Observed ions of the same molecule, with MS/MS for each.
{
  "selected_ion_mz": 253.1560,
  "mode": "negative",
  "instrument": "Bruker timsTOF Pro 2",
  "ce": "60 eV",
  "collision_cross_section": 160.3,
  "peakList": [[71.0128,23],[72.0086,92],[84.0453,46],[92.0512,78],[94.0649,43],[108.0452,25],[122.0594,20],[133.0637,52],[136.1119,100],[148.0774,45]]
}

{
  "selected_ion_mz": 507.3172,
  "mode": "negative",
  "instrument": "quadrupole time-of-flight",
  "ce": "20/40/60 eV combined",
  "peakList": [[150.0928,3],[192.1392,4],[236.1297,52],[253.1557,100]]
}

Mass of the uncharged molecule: 254.1633 from 253.1560 as [M-H]-, 254.1622 from 507.3172 as [2M-H]-.
{"formula": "C13H22N2O3", "fragments": "from the [M-H]- precursor, 148.0774 C9H10NO-, 136.1119 C9H14N-, 92.0512 C6H6N-, 84.0453 C4H6NO-, 72.0086 C2H2NO2-", "smiles": "CC1CC2(CCCC2)CN1C(=O)CC(N)C(=O)O", "name": "(2S)-2-amino-4-{3-methyl-2-azaspiro[4.4]nonan-2-yl}-4-oxobutanoic acid"}
